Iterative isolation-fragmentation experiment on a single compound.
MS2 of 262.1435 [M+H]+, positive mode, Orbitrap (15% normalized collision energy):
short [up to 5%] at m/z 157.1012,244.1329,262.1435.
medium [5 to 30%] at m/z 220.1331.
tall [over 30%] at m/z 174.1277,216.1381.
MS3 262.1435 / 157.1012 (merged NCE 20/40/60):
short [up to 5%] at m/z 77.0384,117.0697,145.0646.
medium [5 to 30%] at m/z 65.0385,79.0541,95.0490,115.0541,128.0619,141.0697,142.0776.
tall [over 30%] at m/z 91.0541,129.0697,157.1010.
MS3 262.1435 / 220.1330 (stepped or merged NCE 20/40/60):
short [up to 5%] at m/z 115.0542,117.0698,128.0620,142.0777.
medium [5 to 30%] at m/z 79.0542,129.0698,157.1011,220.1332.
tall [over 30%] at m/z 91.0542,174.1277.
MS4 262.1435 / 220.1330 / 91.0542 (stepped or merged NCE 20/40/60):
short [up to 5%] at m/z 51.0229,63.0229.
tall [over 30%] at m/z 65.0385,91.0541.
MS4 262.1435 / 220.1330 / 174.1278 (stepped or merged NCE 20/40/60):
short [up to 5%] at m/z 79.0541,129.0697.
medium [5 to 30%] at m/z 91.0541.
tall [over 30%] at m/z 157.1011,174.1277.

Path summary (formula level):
C15H20NO3+, minus C3H7NO3 gives C12H13+
C15H20NO3+, minus C2H2O gives C13H18NO2+, minus C6H11NO2 gives C7H7+
C15H20NO3+, minus C2H2O gives C13H18NO2+, minus CH2O2 gives C12H16N+
Question: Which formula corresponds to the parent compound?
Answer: C15H19NO3
Question: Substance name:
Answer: 1-acetamido-4-phenylcyclohexane-1-carboxylic acid
Question: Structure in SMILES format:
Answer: CC(=O)NC1(C(=O)O)CCC(c2ccccc2)CC1
